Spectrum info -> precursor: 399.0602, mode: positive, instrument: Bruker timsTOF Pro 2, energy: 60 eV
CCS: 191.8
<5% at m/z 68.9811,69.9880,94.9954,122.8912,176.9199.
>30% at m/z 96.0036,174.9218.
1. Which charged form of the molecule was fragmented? [M+H]+
2. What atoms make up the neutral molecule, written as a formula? C14H19BrN6OS
3. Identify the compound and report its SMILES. C1CN(C(=O)c2cn(CCN)nn2)CCN1Cc1ccc(Br)s1
